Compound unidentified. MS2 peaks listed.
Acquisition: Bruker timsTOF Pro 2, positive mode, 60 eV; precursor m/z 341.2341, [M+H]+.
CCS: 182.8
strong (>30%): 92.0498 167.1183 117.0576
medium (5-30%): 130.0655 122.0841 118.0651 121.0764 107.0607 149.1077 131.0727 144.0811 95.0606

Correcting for [M+H]+, the parent compound comes out at 341.2341 - 1.0073 = 340.2268 Da.
22 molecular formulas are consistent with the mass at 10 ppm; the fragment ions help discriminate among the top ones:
C20H28N4O +1.5 ppm, 95%
C17H29FN4O2 -1.9 ppm, 88%
C13H25FN10 +6.0 ppm, 89%
The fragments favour C20H28N4O (+1.5 ppm; RDBE 9).
So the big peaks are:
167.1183 C9H15N2O+, loss of C11H14N2
130.0655 C9H8N+, loss of C11H21N3O
122.0841 C7H10N2+, loss of C13H19N2O
117.0576 C8H7N+, loss of C12H22N3O
92.0498 C6H6N+, loss of C14H23N3O
We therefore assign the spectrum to Cn1ccnc1C1OCCCC1CNC(c1cccnc1)C1CCC1, a compound of formula C20H28N4O.
